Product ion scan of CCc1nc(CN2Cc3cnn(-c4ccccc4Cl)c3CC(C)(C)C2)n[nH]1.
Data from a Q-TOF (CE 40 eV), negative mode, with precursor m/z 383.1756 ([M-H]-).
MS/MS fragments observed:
Dominant [> 30 %]	109.064 383.175
Intermediate [5–30 %]	94.039 137.083 154.052 221.088 238.135 274.109 274.114
Minor [≤ 5 %]	118.067 232.097 243.162 256.161
